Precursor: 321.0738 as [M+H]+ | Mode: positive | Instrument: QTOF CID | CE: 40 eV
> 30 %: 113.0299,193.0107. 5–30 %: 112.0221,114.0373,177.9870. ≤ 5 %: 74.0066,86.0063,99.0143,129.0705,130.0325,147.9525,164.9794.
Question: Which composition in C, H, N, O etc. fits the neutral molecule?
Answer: C15H16N2O2S2
Question: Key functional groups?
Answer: sulfonamide, benzene ring, pyrrolidine, thiazole
Question: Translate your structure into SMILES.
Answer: CCc1ncc(S(=O)(=O)N2C3CCC2c2ccccc23)s1
